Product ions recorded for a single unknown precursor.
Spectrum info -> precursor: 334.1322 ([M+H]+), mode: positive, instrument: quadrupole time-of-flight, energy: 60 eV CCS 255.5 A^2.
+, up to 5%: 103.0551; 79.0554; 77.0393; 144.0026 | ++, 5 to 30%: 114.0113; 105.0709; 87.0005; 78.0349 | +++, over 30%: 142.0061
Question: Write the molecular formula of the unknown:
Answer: C17H20ClN3O2
Question: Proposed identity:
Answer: (2S)-2-[(4-chloro-1-methyl-1H-pyrrol-2-yl)formamido]-N-(2-phenylethyl)propanamide
Question: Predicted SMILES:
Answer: CC(NC(=O)c1cc(Cl)cn1C)C(=O)NCCc1ccccc1
